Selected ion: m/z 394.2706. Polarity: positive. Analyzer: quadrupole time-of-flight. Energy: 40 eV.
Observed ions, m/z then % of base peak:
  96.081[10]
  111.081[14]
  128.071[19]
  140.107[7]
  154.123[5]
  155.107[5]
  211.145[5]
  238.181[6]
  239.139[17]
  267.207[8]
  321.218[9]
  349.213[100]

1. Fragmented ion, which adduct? [M+H]+
2. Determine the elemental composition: C21H35N3O4
3. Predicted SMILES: CCCC1CC1C(=O)N1CCOC2(CCN(C(=O)CCC(=O)NCC)CC2)C1
